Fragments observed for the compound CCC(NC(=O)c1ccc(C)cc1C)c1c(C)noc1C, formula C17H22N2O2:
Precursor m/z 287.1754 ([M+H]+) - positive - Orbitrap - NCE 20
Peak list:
- HIGH (>30%): 133.0647 [C9H9O+]	138.0913 [C8H12NO+]
- MID (5-30%): 96.0807 [C6H10N+]	150.0913 [C9H12NO+]	287.1757 [C17H23N2O2+]
- LOW (<5%): 97.0647	107.0854 [C8H11+]
